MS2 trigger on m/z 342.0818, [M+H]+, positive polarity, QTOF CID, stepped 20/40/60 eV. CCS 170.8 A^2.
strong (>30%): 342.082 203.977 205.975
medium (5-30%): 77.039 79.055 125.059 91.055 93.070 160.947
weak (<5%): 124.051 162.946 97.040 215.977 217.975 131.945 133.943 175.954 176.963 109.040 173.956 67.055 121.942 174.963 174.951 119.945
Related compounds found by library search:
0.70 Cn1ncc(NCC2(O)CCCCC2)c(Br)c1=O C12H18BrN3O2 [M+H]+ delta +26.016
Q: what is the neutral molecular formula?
C14H20BrN3O2
Annotated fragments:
203.977 C5H7BrN3O+, 93.070 C7H9+, 91.055 C7H7+, 79.055 C6H7+, 77.039 C6H5+
Functional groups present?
alcohol, aryl bromide
State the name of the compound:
4-bromo-5-({[2-(hydroxymethyl)spiro[3.3]heptan-2-yl]methyl}amino)-2-methyl-2,3-dihydropyridazin-3-one
Can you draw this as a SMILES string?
Cn1ncc(NCC2(CO)CC3(CCC3)C2)c(Br)c1=O
